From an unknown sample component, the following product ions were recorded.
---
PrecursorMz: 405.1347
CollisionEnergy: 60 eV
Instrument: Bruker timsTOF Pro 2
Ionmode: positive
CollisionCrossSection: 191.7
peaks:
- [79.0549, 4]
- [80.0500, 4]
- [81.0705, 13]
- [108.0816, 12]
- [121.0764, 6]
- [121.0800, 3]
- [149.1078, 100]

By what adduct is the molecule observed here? [M+H]+
Give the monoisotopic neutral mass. 404.1267
Looking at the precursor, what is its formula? C17H21N6O4S+
What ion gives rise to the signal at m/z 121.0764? C7H9N2+
Loss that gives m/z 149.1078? C8H8N4O4S
Suggest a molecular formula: C17H20N6O4S
Sum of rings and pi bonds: 11
List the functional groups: sulfonamide, pyridine, imidazole, pyrimidine
Give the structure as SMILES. O=S(=O)(NCc1nc(C)n2c1CCCC2)c1cnc2c(c1)c(=O)[nH]c(=O)n2C
